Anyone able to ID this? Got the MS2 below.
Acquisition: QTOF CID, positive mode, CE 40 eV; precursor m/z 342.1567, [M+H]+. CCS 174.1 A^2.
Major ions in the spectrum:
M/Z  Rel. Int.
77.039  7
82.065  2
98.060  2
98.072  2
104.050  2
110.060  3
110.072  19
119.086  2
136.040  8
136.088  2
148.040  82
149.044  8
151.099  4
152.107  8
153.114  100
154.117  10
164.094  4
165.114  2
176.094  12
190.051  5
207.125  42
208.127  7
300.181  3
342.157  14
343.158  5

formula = C17H19N5O3
smiles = n1nc(CC)n2c1CN(C(=O)CCn1c(=O)oc3ccccc31)CC2
